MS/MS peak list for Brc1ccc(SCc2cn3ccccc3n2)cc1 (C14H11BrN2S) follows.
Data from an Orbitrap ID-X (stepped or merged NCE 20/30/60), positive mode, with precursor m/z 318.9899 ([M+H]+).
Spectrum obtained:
moderate (5-30%): [105.044]
major (above 30% of base peak): [131.060 [C8H7N2+] / 132.068 [C8H8N2+] / 318.990 [C14H12BrN2S+]]
